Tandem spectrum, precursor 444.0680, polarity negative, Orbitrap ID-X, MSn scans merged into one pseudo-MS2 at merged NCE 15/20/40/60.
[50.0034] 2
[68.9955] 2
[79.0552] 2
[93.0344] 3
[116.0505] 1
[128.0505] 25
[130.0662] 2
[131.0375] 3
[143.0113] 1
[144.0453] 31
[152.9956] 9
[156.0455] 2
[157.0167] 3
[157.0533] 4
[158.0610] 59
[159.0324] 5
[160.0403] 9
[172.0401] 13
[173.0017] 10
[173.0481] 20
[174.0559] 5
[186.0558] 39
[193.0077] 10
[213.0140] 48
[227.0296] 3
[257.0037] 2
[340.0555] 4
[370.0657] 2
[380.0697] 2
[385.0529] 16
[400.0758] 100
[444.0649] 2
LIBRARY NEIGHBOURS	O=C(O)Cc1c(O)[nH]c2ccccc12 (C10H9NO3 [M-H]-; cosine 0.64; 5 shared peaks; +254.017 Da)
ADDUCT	[M-H]-
NEUTRAL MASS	445.0749
CANDIDATE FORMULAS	C12H25Cl2NO12 (-0.2 ppm), C20H13F6NO4 (+0.9 ppm), C25H17Cl2N3O (+0.9 ppm); 155 CHNOPSFCl formulas within 5 ppm
FORMULA	C20H13F6NO4
RDBE	12
NAME	PROTAC ERRalpha ligand 2
SMILES	COc1cc(C=C(C#N)C(=O)O)ccc1OCc1ccc(C(F)(F)F)cc1C(F)(F)F
